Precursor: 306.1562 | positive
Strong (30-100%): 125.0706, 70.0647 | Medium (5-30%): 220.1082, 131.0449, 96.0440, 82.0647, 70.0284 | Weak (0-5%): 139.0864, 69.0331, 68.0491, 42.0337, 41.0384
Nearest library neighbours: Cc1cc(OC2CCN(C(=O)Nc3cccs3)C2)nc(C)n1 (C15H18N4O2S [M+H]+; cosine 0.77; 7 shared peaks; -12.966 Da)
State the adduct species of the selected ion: [M+H]+
Which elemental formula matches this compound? C14H19N5O3
Any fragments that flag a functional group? 70.0647 = pyrrolinium (proline/pyrrolidine immonium)
Which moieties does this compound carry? imide; urea; pyrrolidine; pyrimidine
Translate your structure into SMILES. Cc1cc(C)nc(OC2CCN(C(=O)N3CCNC3=O)C2)n1
Instrument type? Orbitrap ID-X
CE: 60% (normalized)
